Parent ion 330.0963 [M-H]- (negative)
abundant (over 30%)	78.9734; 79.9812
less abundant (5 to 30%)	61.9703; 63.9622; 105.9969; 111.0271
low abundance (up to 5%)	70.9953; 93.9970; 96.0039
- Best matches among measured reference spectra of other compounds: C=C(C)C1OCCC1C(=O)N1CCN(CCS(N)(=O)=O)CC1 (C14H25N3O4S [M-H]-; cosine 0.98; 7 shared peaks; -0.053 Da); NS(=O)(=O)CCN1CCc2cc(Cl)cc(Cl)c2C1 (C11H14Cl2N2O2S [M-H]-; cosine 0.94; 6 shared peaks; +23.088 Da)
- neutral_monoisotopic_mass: 331.1024
- Formulas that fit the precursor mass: C16H12F3N5 (-2.7 ppm), C13H21N3O3S2 (+3.5 ppm), C12H24Cl2FN3S (-4.9 ppm); 63 CHNOPSFCl formulas within 10 ppm
- What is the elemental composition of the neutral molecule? C13H21N3O3S2
- SMILES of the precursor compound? Cc1scc(C(=O)N2CCN(CCS(N)(=O)=O)CC2)c1C
- Which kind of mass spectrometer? Bruker timsTOF Pro 2
- Collision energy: 60 eV
- Collision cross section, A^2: 186.8
